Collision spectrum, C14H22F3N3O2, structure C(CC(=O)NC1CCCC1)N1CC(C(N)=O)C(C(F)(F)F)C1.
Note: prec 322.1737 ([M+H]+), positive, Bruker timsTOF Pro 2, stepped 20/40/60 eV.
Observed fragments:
137.0218 : 36 C5H4F3O+ / 138.0534 : 155 C5H7F3N+ / 150.0533 : 39 C6H7F3N+ / 166.0484 : 288 C6H7F3NO+ / 195.0753 : 1000 C7H10F3N2O+ / 322.1741 : 666 C14H23F3N3O2+
Collision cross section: 174.9
